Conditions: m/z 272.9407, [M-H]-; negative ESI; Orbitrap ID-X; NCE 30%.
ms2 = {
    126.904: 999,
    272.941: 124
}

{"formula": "C9H7IO2", "smiles": "O=C(O)C12C3C4C1C1C2C3C41I", "name": "4-iodocubane-1-carboxylic acid"}
